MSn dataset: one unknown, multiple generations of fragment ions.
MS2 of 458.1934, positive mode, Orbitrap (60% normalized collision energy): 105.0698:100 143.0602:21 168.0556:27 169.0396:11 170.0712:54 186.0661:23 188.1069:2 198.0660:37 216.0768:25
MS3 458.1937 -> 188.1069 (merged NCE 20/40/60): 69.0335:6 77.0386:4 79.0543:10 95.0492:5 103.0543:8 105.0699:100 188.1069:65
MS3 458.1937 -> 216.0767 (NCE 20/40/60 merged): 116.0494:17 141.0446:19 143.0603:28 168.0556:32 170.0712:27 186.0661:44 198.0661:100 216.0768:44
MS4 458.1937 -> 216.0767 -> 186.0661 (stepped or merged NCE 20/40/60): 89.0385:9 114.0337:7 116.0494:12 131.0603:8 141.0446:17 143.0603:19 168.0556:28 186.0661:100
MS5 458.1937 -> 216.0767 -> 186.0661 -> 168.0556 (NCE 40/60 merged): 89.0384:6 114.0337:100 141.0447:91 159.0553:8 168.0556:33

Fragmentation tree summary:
C24H24N7O3+ -(C12H10N6O2)-> C12H14NO+
Q: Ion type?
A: [M+H]+
Q: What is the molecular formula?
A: C24H23N7O3
Q: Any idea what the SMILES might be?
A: O=C(Cn1cnc2c(nnn2-c2ccccc2)c1=O)NCc1ccccc1CN1CCCC1=O
